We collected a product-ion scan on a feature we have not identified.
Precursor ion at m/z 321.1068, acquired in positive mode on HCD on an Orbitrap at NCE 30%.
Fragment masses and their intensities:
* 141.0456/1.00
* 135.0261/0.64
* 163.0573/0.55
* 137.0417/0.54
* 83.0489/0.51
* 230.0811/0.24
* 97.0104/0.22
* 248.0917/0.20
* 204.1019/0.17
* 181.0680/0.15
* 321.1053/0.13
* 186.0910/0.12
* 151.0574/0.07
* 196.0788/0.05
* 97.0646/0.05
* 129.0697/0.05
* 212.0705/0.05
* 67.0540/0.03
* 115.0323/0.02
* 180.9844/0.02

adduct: [M+H]+
neutral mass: 320.0995
precursor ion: C16H18FN2O2S+
fragments: 163.0573 C10H11S+; 141.0456 C6H6FN2O+; 135.0261 C8H7S+
formula: C16H17FN2O2S
rdbe: 9
smiles: O=C(NC(c1cccs1)C1CCOCC1)c1cncc(F)c1
